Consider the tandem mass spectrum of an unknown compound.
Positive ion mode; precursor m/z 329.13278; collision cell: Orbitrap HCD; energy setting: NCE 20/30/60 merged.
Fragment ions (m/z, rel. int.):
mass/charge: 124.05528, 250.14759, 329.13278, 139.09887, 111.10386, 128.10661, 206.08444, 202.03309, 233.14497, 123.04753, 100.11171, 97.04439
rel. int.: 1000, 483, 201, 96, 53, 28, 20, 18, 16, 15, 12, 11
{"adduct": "[M+H]+", "neutral_mass": "328.1257", "formula": "C15H21FN2O3S", "rdbe": "6", "groups": "amide; aniline nitrogen; sulfonamide; benzene ring; piperidine; aryl fluoride", "smiles": "CS(=O)(=O)N(CC(=O)N1CCC(C)CC1)c1cccc(F)c1"}
